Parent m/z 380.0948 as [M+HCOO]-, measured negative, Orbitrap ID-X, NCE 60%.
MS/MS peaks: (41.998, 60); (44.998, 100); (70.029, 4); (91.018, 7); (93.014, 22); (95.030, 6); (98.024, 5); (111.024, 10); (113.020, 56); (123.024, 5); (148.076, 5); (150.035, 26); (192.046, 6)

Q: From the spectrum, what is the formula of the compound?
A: C17H15F2NO4
Q: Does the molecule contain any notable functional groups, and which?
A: amide, alcohol, benzene ring, aryl fluoride
Q: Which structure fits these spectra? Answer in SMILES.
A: CC(O)(CNC(=O)c1ccc(F)cc1F)c1ccc2c(c1)OCO2
